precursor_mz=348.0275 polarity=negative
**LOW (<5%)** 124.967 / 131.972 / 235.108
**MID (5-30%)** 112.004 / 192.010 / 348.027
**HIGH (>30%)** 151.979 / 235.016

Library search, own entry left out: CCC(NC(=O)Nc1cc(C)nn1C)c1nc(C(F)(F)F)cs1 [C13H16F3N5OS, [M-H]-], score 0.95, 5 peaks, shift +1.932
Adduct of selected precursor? [M-H]-
Candidate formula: C12H10F3N3O4S
Which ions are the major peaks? 235.016 C8H6F3N2OS-; 151.979 C4HF3NS-; 112.004 C4H2NO3-
Suggested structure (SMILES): CCC(NC(=O)c1ccc([N+](=O)[O-])o1)c1nc(C(F)(F)F)cs1
Instrument: Bruker timsTOF Pro 2
CE: 20 eV
Collision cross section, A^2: 173.4
